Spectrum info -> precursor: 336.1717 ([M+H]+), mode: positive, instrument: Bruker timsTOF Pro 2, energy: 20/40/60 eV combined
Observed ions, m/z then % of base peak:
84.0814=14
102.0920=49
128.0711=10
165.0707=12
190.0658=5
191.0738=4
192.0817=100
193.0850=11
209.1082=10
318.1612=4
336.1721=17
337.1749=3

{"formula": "C20H21N3O2", "smiles": "N#Cc1ccccc1-c1ccc(CNC(=O)N2CCCC2CO)cc1"}
